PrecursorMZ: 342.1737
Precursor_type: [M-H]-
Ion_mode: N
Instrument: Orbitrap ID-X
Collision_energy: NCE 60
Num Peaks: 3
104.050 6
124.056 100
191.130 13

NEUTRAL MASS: 343.1808
FORMULA: C18H22FN5O
FRAGMENTS: 191.130 C10H15N4-
SMILES: c1(C)nc(N2CCCC2)nc(C)c1NC(=O)Nc1ccc(C)c(F)c1
